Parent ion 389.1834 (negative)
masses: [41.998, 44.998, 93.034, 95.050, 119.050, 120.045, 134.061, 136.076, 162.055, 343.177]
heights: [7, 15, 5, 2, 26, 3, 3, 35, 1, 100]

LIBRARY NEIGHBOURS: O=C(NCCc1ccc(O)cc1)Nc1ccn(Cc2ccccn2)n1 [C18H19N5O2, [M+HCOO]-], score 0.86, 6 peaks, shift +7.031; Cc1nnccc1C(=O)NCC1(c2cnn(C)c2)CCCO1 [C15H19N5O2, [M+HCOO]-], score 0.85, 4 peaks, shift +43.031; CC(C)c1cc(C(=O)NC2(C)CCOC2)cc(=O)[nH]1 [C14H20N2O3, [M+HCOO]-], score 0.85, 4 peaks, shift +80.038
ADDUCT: [M+HCOO]-
CANDIDATE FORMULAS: C18H24N4O3 (+1.0 ppm), C14H29FO8 (+1.6 ppm), C15H31ClF2N2S (-3.7 ppm), C16H29N2O4P (-3.8 ppm); 22 CHNOPSFCl formulas within 5 ppm
FORMULA: C18H24N4O3
SMILES: Cc1c(C2OCCC2NC(=O)NC(C)c2cccc(O)c2)cnn1C
INSTRUMENT: Orbitrap ID-X
COLLISION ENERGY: NCE 15/20/60 merged
